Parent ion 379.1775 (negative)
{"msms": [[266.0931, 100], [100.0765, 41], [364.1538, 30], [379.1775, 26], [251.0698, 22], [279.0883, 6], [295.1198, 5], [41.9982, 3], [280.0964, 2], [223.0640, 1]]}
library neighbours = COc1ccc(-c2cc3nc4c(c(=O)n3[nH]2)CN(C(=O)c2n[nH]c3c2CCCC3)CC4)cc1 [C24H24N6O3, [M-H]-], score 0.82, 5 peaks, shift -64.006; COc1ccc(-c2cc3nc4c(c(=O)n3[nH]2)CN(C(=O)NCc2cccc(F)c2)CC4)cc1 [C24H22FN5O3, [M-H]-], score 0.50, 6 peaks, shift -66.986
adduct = [M-H]-
formula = C21H24N4O3
fragments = 364.1538 C20H20N4O3-, 295.1198 C16H15N4O2-, 279.0883 C15H11N4O2-, 266.0931 C15H12N3O2-, 100.0765 C5H10NO-
diagnostic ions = 41.9982 = cyanate
smiles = COc1ccc(-c2cc3nc4c(c(=O)n3[nH]2)CN(C(=O)CC(C)C)CC4)cc1
instrument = Orbitrap ID-X
collision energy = 45% (normalized)
